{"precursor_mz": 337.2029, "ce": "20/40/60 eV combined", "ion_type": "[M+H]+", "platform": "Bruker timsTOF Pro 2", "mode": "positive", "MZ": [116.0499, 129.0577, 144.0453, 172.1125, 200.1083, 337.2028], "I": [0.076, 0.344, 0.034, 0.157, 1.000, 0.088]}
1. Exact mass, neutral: 336.1950
2. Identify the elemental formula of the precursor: C20H25N4O+
3. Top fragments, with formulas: 200.1083 C13H14NO+, 172.1125 C12H14N+, 144.0453 C9H6NO+, 129.0577 C9H7N+, 116.0499 C8H6N+
4. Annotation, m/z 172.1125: C12H14N+
5. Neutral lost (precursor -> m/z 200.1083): C7H11N3
6. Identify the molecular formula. C20H24N4O
7. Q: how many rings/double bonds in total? 11
8. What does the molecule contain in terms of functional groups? amide; benzene ring; indole; pyrrolidine; pyrazole
9. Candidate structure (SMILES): CC(C)Cn1ccc2c(C(=O)N3CCCC3c3ccn[nH]3)cccc21
